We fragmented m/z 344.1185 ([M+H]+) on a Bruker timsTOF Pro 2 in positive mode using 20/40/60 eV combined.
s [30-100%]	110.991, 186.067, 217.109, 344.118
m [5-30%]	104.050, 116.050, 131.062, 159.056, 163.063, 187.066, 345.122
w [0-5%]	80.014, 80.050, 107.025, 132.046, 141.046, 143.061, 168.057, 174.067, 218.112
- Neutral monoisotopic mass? 343.1103
- Precursor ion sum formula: C16H18N5O2S+
- For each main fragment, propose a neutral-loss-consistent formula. 217.109 C11H13N4O+; 186.067 C10H8N3O+; 163.063 C7H7N4O+; 110.991 C5H3OS+; 80.050 C5H6N+
- The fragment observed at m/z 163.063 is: C7H7N4O+
- Which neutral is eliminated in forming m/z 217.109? C5H5NOS
- What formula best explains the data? C16H17N5O2S
- RDBE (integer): 11
- Substructure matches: amide; aniline nitrogen; piperidine; thiophene; pyrimidine
- Proposed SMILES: Cc1noc2ncnc(N3CCC(NC(=O)c4ccsc4)CC3)c12
